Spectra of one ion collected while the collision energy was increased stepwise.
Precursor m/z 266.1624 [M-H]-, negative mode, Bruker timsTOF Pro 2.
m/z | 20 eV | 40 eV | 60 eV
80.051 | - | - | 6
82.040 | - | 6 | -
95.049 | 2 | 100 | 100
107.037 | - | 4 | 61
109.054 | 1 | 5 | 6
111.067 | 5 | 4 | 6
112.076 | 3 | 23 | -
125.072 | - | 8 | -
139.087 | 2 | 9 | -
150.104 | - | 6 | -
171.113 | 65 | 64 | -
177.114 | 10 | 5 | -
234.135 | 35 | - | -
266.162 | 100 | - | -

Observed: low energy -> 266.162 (C12H20N5O2-) base peak; high energy -> 95.049 (C6H7O-) base peak.
1. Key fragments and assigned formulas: 234.135 C11H16N5O-; 177.114 C9H13N4-; 171.113 C8H15N2O2-; 112.076 C6H10NO-; 107.037 C4H3N4-; 95.049 C6H7O-
2. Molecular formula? C12H21N5O2
3. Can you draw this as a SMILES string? C(c1nc(C)n[nH]1)N1CCCC1(COC)C(=O)NC
